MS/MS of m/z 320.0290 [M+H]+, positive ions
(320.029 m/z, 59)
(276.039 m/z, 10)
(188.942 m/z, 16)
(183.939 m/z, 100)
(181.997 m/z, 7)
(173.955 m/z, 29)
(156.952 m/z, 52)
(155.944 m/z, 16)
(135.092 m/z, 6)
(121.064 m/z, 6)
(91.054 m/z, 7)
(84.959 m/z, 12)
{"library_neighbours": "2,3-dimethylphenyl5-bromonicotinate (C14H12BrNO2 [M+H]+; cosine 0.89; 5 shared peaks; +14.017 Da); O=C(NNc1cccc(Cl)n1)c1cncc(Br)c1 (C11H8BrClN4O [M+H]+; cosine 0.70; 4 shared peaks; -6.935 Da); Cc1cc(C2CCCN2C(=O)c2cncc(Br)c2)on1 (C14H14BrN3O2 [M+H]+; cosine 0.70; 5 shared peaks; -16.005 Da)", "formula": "C15H14BrNO2", "rdbe": "9", "smiles": "CCc1ccc(C)c(OC(=O)c2cncc(Br)c2)c1", "instrument": "Orbitrap ID-X", "collision_energy": "NCE 45"}
